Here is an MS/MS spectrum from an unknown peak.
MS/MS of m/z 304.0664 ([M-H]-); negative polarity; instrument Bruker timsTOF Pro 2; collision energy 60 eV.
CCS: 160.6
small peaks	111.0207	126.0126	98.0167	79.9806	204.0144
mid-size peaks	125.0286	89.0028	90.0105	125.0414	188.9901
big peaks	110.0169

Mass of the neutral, [M-H]- basis: 304.0664 + 1.0073 = 305.0737 Da
53 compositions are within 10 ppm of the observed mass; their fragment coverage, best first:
C8H15N7O2S2 +2.7 ppm, 100%
C10H13F2N5O2S -7.0 ppm, 100%
C15H13ClFN3O +1.8 ppm, 99%
C12H16FNO5S +1.2 ppm, 98%
No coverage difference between C12H16FNO5S and C8H15N7O2S2 was observed; formula = C12H16FNO5S (+1.2 ppm, RDBE 5).
Fragment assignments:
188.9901 C6H4FNO3S-, loss of C6H11O2
125.0414 C7H6FO-, loss of C5H9NO4S
110.0169 C6H3FO-, loss of C6H12NO4S
90.0105 C6H2O-, loss of C6H13FNO4S
89.0028 C6HO-, loss of C6H14FNO4S
Pretty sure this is (2R)-2-(4-fluoro-3-methoxybenzenesulfonamido)-3-methylbutanoic acid, C12H16FNO5S, SMILES COc1cc(S(=O)(=O)NC(C(=O)O)C(C)C)ccc1F.
